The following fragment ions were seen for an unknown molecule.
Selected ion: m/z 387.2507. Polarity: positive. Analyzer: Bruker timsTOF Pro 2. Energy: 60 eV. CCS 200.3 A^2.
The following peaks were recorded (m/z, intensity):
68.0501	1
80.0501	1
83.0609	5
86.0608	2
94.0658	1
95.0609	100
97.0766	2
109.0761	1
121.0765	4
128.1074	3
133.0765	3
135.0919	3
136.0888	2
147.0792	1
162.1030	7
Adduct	[M+H]+
Neutral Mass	386.2430
Precursor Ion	C20H31N6O2+
Fragments	162.1030 C9H12N3+; 135.0919 C8H11N2+; 133.0765 C8H9N2+; 128.1074 C7H14NO+; 121.0765 C7H9N2+; 95.0609 C5H7N2+; 83.0609 C4H7N2+
Formula	C20H30N6O2
Rdbe	9
Groups	amide, tertiary amine, morpholine, pyrrolidine, imidazole, pyrazole
Smiles	Cn1cc(C2CN(Cc3cncn3C)CC2C(=O)N2CCOCC2(C)C)cn1
